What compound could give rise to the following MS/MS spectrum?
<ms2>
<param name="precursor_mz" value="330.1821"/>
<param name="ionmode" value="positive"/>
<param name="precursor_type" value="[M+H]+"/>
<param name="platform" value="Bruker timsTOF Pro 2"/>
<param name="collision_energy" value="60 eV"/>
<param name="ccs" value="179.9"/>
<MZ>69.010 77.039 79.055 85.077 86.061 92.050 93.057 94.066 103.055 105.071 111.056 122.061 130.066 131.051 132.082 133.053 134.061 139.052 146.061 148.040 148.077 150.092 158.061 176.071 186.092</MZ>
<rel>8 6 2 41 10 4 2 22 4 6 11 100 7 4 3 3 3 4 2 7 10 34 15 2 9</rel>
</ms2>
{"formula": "C18H23N3O3", "groups": "amide; phenol; benzene ring", "name": "1-(8-hydroxy-1,2,3,4-tetrahydroquinolin-1-yl)-4-(3-propyl-1,2,4-oxadiazol-5-yl)butan-1-one", "smiles": "CCCc1noc(CCCC(=O)N2CCCc3cccc(O)c32)n1"}
